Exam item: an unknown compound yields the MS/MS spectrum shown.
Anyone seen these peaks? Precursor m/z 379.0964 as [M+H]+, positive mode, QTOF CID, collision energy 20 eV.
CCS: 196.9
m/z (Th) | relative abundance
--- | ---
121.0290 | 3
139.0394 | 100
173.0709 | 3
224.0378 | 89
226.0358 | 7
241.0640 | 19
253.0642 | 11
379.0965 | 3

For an [M+H]+ ion, the uncharged species has mass 379.0964 - 1.0073 = 378.0891 Da.
Formula: C17H18N2O6S, +1.5 ppm, RDBE 10 (one of 163 candidates at 10 ppm).
Product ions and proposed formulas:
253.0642 C11H13N2O3S+, loss of C6H6O3
241.0640 C10H13N2O3S+, loss of C7H6O3
224.0378 C10H10NO3S+, loss of C7H9NO3
139.0394 C7H7O3+, loss of C10H12N2O3S
Proposed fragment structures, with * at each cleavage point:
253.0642 *CNC(=O)c1ccc2c(c1)CCN2S(C)(=O)=O
241.0640 *NC(=O)c1ccc2c(c1)CCN2S(C)(=O)=O
224.0378 *C(=O)c1ccc2c(c1)CCN2S(C)(=O)=O
139.0394 *Cc1cc(C(=O)O)c(C)o1
Everything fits Cc1oc(CNC(=O)c2ccc3c(c2)CCN3S(C)(=O)=O)cc1C(=O)O, a C17H18N2O6S molecule.
